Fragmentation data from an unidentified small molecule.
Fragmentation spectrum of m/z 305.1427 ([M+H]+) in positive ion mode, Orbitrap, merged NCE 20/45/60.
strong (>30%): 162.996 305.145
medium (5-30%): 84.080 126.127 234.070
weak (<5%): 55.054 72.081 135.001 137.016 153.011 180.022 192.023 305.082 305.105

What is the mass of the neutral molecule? 304.1358. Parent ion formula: C15H21N4OS+. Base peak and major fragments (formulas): 234.070 C11H12N3OS+, 162.996 C7H3N2OS+, 126.127 C8H16N+, 84.080 C5H10N+, 72.081 C4H10N+. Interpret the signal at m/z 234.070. C11H12N3OS+. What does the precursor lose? C4H9N (pyrrolidine) to 234.070. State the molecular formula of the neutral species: C15H20N4OS. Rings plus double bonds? 8. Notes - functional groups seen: amide; tertiary amine; benzene ring; pyrrolidine. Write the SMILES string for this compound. O=C(NCCCCN1CCCC1)c1ccc2nsnc2c1.
